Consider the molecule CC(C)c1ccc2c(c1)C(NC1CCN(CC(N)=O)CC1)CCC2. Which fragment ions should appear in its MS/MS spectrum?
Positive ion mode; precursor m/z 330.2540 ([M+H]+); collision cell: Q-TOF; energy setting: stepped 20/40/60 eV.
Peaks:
30-100% at m/z 131.0859 158.1293 173.1331.
5-30% at m/z 91.0549 96.0814 141.1028.
0-5% at m/z 84.0814 87.0561 116.0624 117.0702 129.0704 330.2553.
Collision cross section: 184.2
